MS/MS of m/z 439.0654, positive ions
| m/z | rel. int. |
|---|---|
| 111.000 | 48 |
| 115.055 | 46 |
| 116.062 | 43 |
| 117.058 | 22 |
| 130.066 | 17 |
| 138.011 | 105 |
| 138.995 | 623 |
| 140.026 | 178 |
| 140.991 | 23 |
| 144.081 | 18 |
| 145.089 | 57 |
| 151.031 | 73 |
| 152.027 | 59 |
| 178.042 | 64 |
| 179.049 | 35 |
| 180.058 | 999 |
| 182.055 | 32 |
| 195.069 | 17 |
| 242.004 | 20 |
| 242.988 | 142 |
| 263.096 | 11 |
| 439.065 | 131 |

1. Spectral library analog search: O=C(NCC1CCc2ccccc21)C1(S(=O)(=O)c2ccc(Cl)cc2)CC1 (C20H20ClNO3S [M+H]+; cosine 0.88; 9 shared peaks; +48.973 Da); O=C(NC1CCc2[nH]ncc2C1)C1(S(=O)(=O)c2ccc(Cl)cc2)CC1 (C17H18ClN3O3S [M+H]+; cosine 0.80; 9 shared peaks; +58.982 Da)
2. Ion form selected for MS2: [M+H]+
3. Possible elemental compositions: C21H15ClF4N2S (+0.1 ppm), C19H11F5N4OS (+1.7 ppm), C20H20Cl2N2O3S (+2.2 ppm), C16H15F4N2O6P (-5.2 ppm), C13H19N4O9PS (-6.6 ppm); 366 CHNOPSFCl formulas within 10 ppm
4. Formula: C20H20Cl2N2O3S
5. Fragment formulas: 242.988 C10H8ClO3S+, 180.058 C10H11ClN+, 178.042 C10H9ClN+, 152.027 C8H7ClN+, 151.031 C9H8Cl+, 145.089 C10H11N+, 140.026 C7H7ClN+, 138.011 C7H5ClN+
6. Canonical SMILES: O=C(NC1CCN(c2ccc(Cl)cc2)C1)C1(S(=O)(=O)c2ccc(Cl)cc2)CC1
7. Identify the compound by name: 1-(4-chlorobenzenesulfonyl)-N-[1-(4-chlorophenyl)pyrrolidin-3-yl]cyclopropane-1-carboxamide
8. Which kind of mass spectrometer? Bruker timsTOF Pro 2
9. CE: 40 eV
10. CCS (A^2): 204.1
